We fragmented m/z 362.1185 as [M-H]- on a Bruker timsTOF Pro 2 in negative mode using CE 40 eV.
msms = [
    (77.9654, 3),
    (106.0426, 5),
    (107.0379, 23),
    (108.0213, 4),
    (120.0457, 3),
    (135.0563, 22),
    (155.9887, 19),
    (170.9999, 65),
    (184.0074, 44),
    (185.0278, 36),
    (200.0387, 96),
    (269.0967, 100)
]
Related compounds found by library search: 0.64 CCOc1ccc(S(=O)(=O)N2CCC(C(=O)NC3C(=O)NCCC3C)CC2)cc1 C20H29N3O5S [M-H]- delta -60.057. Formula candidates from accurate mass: C17H21N3O4S (+1.4 ppm), C18H22FN3S2 (+5.1 ppm), C17H18FN3O5 (+7.5 ppm); 92 CHNOPSFCl formulas within 10 ppm. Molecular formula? C17H21N3O4S. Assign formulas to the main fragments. 269.0967 C12H17N2O3S-, 200.0387 C8H10NO3S-, 170.9999 C6H5NO3S-. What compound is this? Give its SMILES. CCOc1ccc(S(=O)(=O)N2CCN(C(=O)c3ccc[nH]3)CC2)cc1.
